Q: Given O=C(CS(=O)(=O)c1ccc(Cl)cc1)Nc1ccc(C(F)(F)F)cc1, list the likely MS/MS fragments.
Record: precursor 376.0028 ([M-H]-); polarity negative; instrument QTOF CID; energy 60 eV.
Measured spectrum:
dominant, over 30%	126.9951 141.9646 160.0379 166.9902 169.9595 197.9551 214.9576
intermediate, 5 to 30%	78.9862 103.9571 115.0191 150.9948 173.9530
minor, up to 5%	63.9629 120.0249 140.0313 140.9576
Ion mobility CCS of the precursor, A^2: 179.8
